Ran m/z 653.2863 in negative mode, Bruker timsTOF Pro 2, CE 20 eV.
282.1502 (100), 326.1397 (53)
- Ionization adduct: [2M-H]-
- What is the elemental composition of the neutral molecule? C19H21NO4
- Precursor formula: C38H41N2O8-
- What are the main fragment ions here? 326.1397 C19H20NO4-, 282.1502 C18H20NO2-
- Report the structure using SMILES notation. COc1cccc(C(C(=O)O)N2CCc3cc(OC)ccc3C2)c1
